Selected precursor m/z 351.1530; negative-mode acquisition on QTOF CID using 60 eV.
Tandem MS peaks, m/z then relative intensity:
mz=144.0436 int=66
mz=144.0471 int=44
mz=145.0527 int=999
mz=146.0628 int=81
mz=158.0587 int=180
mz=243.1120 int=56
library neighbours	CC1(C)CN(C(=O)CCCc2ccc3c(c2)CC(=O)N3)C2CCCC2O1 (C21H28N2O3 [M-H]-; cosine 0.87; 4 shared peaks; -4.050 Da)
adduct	[M-H]-
formula	C18H22F2N2O3
smiles	c1(CCCC(=O)N2CCOCC2CC(F)F)ccc2c(c1)CC(=O)N2
name	5-{4-[3-(2,2-difluoroethyl)morpholin-4-yl]-4-oxobutyl}-2,3-dihydro-1H-indol-2-one
